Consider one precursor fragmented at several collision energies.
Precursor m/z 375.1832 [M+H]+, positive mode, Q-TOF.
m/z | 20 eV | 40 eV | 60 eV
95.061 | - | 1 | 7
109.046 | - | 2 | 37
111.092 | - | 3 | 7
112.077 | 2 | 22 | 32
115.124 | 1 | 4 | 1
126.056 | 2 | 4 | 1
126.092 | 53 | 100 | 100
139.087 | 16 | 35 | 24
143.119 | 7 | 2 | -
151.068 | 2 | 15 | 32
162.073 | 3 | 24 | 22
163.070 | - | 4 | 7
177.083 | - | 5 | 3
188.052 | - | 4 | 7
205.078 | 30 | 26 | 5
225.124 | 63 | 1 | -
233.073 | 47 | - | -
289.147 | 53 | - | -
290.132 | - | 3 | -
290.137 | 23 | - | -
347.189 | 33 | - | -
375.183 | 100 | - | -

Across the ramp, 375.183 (C19H24FN4O3+) is the base peak at the low end and 126.092 (C7H12NO+) at the high end.
{"formula": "C19H23FN4O3", "smiles": "Cc1cc(-c2noc(CCC(=O)N3CCN(C)C(=O)C3(C)C)n2)ccc1F"}
